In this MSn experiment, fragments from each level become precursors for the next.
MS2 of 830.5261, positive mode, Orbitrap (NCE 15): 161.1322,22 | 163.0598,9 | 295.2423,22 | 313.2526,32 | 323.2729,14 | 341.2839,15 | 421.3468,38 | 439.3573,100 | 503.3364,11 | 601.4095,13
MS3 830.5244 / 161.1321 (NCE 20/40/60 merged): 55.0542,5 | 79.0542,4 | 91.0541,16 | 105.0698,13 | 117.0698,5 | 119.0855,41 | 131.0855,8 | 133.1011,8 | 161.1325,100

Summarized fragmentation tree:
C43H76NO14+, minus C31H59NO14 gives C12H17+
adduct: [M+NH4]+
formula: C43H72O14
name: Karaviloside V
smiles: COC1C=C2C(CCC(OC3OC(CO)C(O)C(O)C3O)C2(C)C)C2(C)CCC3(C)C(C(C)C(O)C(C=C(C)C)OC4OC(CO)C(O)C(O)C4O)CCC3(C)C12
